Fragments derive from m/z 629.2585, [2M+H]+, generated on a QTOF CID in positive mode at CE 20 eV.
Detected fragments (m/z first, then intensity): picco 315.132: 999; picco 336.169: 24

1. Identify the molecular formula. C15H17F3N2O2
